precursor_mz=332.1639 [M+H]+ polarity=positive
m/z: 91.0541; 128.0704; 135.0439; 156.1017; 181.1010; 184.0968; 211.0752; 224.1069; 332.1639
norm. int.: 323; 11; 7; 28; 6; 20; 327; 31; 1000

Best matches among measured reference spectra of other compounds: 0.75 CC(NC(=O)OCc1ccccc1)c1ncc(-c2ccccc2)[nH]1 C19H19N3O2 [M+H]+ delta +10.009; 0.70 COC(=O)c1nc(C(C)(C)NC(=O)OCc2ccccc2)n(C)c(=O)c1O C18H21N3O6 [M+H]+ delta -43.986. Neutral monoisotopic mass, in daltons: 331.1572. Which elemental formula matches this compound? C22H21NO2. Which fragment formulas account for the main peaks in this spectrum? 224.1069 C15H14NO+, 211.0752 C14H11O2+, 91.0541 C7H7+. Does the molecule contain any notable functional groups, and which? amide; benzene ring. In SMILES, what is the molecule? CN(Cc1ccccc1)C(=O)c1ccc(OCc2ccccc2)cc1. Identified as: N-benzyl-4-(benzyloxy)-N-methylbenzamide. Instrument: Orbitrap ID-X. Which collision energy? NCE 20%.
